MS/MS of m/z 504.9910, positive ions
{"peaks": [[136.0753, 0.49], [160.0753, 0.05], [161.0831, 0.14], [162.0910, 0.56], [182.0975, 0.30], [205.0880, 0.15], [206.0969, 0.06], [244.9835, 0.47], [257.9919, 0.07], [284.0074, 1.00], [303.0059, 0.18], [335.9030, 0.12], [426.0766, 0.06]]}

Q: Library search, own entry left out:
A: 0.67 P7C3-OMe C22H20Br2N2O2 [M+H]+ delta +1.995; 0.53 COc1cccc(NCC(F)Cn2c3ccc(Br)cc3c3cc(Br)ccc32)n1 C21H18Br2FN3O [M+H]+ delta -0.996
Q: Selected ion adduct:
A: [M+H]+
Q: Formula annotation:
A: C22H19Br2FN2O
Q: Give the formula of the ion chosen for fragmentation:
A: C22H20Br2FN2O+
Q: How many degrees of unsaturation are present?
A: 13
Q: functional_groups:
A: methoxy; aniline nitrogen; benzene ring; indole; aryl bromide
Q: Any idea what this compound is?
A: P7C3-A20
Q: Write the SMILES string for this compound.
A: COc1cccc(NCC(F)Cn2c3ccc(Br)cc3c3cc(Br)ccc32)c1
Q: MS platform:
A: Orbitrap ID-X
Q: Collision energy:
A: NCE 30%
